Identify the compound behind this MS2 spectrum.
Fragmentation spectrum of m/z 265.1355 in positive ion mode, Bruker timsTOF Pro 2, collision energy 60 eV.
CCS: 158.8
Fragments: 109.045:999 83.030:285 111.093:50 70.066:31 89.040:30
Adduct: [M+H]+
Formula: C14H17FN2O2
Smiles: CN1CCC(N(C)C(=O)Cc2cccc(F)c2)C1=O
